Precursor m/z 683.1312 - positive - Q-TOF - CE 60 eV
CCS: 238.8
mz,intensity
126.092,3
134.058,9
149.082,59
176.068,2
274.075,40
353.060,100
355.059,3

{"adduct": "[2M+Na]+", "neutral_mass": "330.0708", "formula": "C13H18N2O4S2", "fragments": "353.060 C13H18N2NaO4S2+, 134.058 C6H9NNaO+, 126.092 C7H12NO+", "groups": "amide; lactam; sulfone; thiophene", "smiles": "CCC(C(=O)Nc1sccc1S(C)(=O)=O)N1CCCC1=O", "name": "N-(3-methanesulfonylthiophen-2-yl)-2-(2-oxopyrrolidin-1-yl)butanamide"}
